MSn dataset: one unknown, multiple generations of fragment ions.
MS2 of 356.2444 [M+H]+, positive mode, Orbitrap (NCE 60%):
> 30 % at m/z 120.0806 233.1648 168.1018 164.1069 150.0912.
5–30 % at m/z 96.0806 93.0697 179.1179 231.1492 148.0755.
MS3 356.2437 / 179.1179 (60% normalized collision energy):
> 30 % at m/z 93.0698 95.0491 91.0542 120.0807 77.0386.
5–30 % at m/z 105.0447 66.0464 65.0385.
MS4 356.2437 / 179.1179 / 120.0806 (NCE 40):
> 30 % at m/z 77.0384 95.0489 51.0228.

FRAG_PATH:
C20H30N5O+, minus C10H15N3 gives C10H15N2O+, minus C2H5NO gives C8H10N+
Q: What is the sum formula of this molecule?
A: C20H29N5O
Q: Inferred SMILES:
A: c1nc(N(C)C2CCCN(Cc3ncc(C)c(OC)c3C)C2)ncc1C
